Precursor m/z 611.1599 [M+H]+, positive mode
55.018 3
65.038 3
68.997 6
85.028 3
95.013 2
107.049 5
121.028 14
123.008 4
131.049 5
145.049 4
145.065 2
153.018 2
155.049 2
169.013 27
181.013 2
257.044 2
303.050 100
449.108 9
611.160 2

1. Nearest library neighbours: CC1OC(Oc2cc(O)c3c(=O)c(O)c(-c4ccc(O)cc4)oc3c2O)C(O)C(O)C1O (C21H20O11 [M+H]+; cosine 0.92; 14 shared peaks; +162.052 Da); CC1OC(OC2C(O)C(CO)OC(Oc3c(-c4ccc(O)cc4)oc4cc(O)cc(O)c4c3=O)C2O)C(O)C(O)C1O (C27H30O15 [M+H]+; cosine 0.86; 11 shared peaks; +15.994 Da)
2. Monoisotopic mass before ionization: 610.1534
3. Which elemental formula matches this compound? C27H30O16
4. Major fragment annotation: 449.108 C21H21O11+, 303.050 C15H11O7+, 169.013 C7H5O5+, 121.028 C7H5O2+, 68.997 C3HO2+
5. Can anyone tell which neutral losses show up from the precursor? C6H10O5 (an anhydrohexose) to 449.108
6. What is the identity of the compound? Rhodiosin
7. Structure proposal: O(c1cc(O)c2c(=O)c(O)c(-c3ccc(O)cc3)oc2c1O)C1OC(C)C(O)C(OC2OC(CO)C(O)C(O)C2O)C1O
8. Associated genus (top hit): Rhodiola
9. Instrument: Orbitrap ID-X, MSn scans merged into one pseudo-MS2
10. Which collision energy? stepped or merged NCE 15/20/40/60
